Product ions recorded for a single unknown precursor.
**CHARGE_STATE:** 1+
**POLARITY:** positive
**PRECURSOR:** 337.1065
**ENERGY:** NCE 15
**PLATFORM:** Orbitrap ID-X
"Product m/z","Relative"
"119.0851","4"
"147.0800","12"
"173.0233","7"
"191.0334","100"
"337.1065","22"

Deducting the [M+H]+ adduct from the precursor gives 337.1065 - 1.0073 = 336.0992 Da.
With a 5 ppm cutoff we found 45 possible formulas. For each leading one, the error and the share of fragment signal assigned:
C15H17ClN4O3 +0.9 ppm, 100%
C18H18F2O2S -1.0 ppm, 100%
C14H17N4O4P +1.4 ppm, 100%
C20H16O5 -1.6 ppm, 100%
Candidate C20H16O5 preferred (-1.6 ppm, RDBE 13); candidates such as C15H17ClN4O3 achieve the same coverage only with more heteroatom kinds.
The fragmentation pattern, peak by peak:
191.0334 C10H7O4+, loss of C10H10O
173.0233 C10H5O3+, loss of C10H12O2
147.0800 C10H11O+, loss of C10H6O4
119.0851 C9H11+, loss of C11H6O5
Cleaved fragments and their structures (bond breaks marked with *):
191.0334 *OC(=O)c1cc2ccccc2oc1=O
173.0233 *C(=O)c1cc2ccccc2oc1=O
147.0800 *CC(=O)c1ccc(C)c(C)c1
Match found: C20H16O5 / Cc1ccc(C(=O)COC(=O)c2cc3ccccc3oc2=O)cc1C
